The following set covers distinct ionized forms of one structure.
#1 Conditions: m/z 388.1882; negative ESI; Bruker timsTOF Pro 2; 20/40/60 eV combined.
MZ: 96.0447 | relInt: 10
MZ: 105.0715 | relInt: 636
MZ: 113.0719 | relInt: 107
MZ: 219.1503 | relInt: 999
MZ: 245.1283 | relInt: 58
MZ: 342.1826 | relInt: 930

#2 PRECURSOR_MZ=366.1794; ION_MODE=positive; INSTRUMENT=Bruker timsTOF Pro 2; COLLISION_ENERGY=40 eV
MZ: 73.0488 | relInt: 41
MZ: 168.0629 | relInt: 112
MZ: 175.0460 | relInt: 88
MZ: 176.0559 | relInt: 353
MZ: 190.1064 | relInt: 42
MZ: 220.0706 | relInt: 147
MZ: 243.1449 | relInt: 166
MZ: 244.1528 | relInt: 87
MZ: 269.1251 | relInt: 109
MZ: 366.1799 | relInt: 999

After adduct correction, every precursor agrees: 343.1900 from 388.1882 as [M+HCOO]-, 343.1902 from 366.1794 as [M+Na]+.
{"formula": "C19H25N3O3", "fragments": "from the [M+HCOO]- precursor, 342.1826 C19H24N3O3-, 245.1283 C14H17N2O2-, 219.1503 C13H19N2O-, 113.0719 C5H9N2O-, 105.0715 C8H9-", "smiles": "Cc1ccccc1CC(C)(C)NC(=O)CNC(=O)NCc1ccco1"}
